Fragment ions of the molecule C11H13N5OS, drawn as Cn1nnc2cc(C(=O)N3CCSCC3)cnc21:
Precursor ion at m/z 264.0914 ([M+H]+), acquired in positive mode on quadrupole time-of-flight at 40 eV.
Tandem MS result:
strong (>30%): 133.0400 134.0592 163.0624 [C7H7N4O+] 264.0923 [C11H14N5OS+]
medium (5-30%): 78.0341 [C5H4N+] 80.0499 [C5H6N+] 91.0547 94.0298 102.0374 [C4H8NS+] 105.0456 106.0293 133.0517 [C6H5N4+] 135.0672 [C6H7N4+] 148.0747 190.0720 [C8H8N5O+]
